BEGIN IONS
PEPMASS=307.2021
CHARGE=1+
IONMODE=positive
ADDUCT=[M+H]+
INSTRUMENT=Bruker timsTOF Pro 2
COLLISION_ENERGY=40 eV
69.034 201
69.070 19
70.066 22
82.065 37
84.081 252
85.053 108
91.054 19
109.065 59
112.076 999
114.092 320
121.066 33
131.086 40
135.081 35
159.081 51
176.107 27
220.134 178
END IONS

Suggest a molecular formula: C17H26N2O3
Give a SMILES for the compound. Cc1ccccc1OCCCC(=O)NCCN1CCOCC1
